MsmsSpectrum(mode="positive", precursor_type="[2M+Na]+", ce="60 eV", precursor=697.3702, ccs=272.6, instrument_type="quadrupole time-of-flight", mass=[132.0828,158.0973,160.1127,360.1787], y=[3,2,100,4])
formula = C19H23N5O
fragments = 360.1787 C19H23N5NaO+, 160.1127 C11H14N+
smiles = CN(Cc1cc(=O)n2nccc2[nH]1)C1CCCN(c2ccccc2)C1
